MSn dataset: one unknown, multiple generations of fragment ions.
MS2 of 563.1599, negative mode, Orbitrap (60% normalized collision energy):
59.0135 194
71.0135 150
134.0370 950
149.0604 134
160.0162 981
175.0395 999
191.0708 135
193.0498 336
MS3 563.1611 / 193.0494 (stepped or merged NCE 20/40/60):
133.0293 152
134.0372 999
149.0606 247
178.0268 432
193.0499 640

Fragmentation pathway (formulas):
C23H31O16-, minus C13H22O12 gives C10H9O4-
1. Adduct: [M+HCOO]-
2. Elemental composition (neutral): C22H30O14
3. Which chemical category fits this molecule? Phenylpropanoids and polyketides > Cinnamic acids and derivatives > Hydroxycinnamic acids and derivatives
4. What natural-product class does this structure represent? Shikimates and Phenylpropanoids; Phenylpropanoids (C6-C3); Cinnamic acids and derivatives
5. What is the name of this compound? Arillatose B
6. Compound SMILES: COc1cc(C=CC(=O)OCC2OC(OC3(CO)OC(CO)C(O)C3O)C(O)C(O)C2O)ccc1O
